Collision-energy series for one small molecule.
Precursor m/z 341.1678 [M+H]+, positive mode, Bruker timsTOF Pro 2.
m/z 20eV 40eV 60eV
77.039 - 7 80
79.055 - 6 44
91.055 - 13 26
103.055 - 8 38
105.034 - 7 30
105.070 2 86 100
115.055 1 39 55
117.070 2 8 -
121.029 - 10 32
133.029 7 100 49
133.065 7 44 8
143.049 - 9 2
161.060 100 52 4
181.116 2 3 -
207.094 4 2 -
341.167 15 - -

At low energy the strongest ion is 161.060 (C10H9O2+), but at high energy 105.070 (C8H9+) outgrows it.
{"fragments": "161.060 C10H9O2+; 133.065 C9H9O+; 133.029 C8H5O2+; 121.029 C7H5O2+; 115.055 C9H7+; 105.070 C8H9+; 105.034 C7H5O+; 103.055 C8H7+", "formula": "C17H22F2N2O3", "smiles": "C=CCOc1ccccc1C(=O)N1CCN(CC(F)(F)CO)CC1"}
